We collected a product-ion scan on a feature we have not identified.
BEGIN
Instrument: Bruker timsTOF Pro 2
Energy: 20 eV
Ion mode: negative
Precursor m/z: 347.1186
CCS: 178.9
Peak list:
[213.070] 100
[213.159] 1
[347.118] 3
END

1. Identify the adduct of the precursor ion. [M-H]-
2. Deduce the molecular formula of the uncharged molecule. C16H20N4O3S
3. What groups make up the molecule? aniline nitrogen; sulfonamide; urea; benzene ring; pyridine
4. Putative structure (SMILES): CC(NC(=O)NCc1cccnc1)c1ccccc1NS(C)(=O)=O
5. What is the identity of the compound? 1-[1-(2-methanesulfonamidophenyl)ethyl]-3-[(pyridin-3-yl)methyl]urea
